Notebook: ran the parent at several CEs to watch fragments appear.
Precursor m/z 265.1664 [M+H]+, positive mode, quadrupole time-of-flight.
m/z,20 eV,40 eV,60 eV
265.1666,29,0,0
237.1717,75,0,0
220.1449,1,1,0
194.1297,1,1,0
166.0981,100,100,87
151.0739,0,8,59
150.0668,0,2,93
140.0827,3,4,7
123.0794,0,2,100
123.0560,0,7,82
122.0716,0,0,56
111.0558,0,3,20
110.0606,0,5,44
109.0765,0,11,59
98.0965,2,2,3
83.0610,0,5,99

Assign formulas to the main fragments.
237.1717 C12H21N4O+, 166.0981 C8H12N3O+, 150.0668 C7H8N3O+, 123.0560 C6H7N2O+, 122.0716 C6H8N3+, 111.0558 C5H7N2O+, 110.0606 C6H8NO+, 109.0765 C6H9N2+
What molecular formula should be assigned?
C13H20N4O2
Structure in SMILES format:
CCCC1C(=O)NCCN1c1nc(C)cc(OC)n1
